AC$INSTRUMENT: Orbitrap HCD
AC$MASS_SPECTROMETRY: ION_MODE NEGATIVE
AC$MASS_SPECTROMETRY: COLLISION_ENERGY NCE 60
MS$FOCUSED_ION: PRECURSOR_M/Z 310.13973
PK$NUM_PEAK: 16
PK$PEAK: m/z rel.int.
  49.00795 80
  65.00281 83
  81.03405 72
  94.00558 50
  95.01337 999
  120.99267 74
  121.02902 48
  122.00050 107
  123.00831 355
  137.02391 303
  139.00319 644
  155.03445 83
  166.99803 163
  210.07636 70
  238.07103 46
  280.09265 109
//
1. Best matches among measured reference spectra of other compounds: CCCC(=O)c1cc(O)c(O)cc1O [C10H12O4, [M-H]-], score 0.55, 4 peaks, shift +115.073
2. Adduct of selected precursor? [M-H]-
3. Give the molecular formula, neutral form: C14H21N3O5
4. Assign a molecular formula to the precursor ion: C14H20N3O5-
5. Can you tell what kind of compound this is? Benzenoids > Benzene and substituted derivatives > Benzoic acids and derivatives
6. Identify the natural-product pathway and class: Shikimates and Phenylpropanoids / Phenolic acids (C6-C1) / Simple phenolic acids
7. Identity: Leonurine
8. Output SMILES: COc1cc(C(=O)OCCCCN=C(N)N)cc(OC)c1O
9. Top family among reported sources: Lamiaceae
